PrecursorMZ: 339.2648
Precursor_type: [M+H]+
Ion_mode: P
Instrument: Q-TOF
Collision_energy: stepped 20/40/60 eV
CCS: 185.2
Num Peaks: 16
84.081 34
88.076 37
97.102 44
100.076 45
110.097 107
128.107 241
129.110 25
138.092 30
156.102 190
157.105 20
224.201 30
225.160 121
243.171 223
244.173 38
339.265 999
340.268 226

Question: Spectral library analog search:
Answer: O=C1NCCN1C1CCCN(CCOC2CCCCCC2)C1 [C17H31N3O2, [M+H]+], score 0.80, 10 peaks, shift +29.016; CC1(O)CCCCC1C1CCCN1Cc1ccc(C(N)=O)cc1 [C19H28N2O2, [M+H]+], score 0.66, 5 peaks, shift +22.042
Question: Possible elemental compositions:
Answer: C19H34N2O3 (+1.7 ppm), C17H31FN6 (-5.6 ppm), C17H33F3N2O (+8.9 ppm); 13 CHNOPSFCl formulas within 10 ppm
Question: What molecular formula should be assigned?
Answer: C19H34N2O3
Question: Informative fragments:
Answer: 100.076 = methylene-morpholinium, 84.081 = tetrahydropyridinium (piperidine type)
Question: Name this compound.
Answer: 4-(1-{2-[(2-methylcyclohexyl)oxy]ethyl}piperidine-3-carbonyl)morpholine
Question: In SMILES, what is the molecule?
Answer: CC1CCCCC1OCCN1CCCC(C(=O)N2CCOCC2)C1
